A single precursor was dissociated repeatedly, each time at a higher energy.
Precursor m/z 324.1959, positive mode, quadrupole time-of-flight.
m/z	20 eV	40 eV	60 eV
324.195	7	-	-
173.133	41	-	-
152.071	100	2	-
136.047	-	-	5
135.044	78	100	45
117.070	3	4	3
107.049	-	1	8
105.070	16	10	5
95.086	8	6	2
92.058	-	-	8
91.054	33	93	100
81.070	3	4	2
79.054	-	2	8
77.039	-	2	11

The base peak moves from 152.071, C8H10NO2+, at the lowest energy to 91.054, C7H7+, at the highest.
Q: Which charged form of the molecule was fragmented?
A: [M+H]+
Q: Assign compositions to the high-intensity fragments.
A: 173.133 C13H17+; 152.071 C8H10NO2+; 135.044 C8H7O2+; 105.070 C8H9+; 91.054 C7H7+; 77.039 C6H5+
Q: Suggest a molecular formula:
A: C21H25NO2
Q: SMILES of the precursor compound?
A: O=C(O)c1cccc(CNC2(Cc3ccccc3)CCCCC2)c1
Q: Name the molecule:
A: 3-{[(1-benzylcyclohexyl)amino]methyl}benzoic acid
